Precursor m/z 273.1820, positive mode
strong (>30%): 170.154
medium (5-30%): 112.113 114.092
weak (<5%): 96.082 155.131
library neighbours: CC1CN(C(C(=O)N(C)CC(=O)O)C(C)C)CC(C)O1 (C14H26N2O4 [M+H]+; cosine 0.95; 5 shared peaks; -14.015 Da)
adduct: [M+H]+
formula: C13H24N2O4
precursor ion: C13H25N2O4+
smiles: CC1CN(C(C(=O)NCC(=O)O)C(C)C)CC(C)O1
instrument: Bruker timsTOF Pro 2
collision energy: 40 eV
